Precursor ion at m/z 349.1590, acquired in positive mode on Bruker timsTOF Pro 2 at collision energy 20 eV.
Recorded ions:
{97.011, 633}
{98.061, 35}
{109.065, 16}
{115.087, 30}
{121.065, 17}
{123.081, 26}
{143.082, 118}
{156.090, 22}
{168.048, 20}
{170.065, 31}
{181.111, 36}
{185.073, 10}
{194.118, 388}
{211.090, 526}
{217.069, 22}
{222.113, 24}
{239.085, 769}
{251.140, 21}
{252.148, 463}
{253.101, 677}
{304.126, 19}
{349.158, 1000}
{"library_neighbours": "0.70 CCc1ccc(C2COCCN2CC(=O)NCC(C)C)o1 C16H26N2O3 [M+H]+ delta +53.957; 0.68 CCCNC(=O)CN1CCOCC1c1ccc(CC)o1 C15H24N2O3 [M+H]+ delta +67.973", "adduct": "[M+H]+", "neutral_mass": "348.1508", "formula": "C18H24N2O3S", "smiles": "CCc1ccc(C2COCCN2CC(=O)N(C)Cc2cccs2)o1", "name": "2-[3-(5-ethylfuran-2-yl)morpholin-4-yl]-N-methyl-N-[(thiophen-2-yl)methyl]acetamide"}
